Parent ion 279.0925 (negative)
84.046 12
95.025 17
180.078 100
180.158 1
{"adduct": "[M-H]-", "candidate_formulas": "C12H16N4O2S (+1.4 ppm), C11H20O6S (+6.1 ppm), C11H18ClF5 (-6.9 ppm), C13H17N2O3P (+7.5 ppm); 28 CHNOPSFCl formulas within 10 ppm", "formula": "C12H16N4O2S", "smiles": "O=C(CCN1CCCC1=O)Nc1nc(C2CC2)ns1", "name": "N-(3-cyclopropyl-1,2,4-thiadiazol-5-yl)-3-(2-oxopyrrolidin-1-yl)propanamide", "instrument": "Bruker timsTOF Pro 2", "collision_energy": "40 eV", "ccs": "168.5"}
